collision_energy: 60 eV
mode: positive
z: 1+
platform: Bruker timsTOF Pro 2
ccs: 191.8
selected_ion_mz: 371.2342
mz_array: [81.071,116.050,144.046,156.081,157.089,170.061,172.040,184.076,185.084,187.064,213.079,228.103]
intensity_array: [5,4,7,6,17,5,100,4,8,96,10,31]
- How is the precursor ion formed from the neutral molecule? [M+H]+
- Which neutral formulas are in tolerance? C14H32ClFN6O2 (+2.7 ppm), C22H30N2O3 (+3.5 ppm), C12H34N8OS2 (-7.5 ppm); 42 CHNOPSFCl formulas within 10 ppm
- Elemental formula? C22H30N2O3
- How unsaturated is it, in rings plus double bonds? 9
- Functional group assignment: amide; alcohol; methoxy; benzene ring; indole; pyrrolidine
- Best-matching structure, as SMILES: CCCC1(CO)CCN(C(=O)c2c(C)n(C3CC3)c3ccc(OC)cc23)C1
- Chemical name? [1-(1-cyclopropyl-5-methoxy-2-methyl-1H-indole-3-carbonyl)-3-propylpyrrolidin-3-yl]methanol
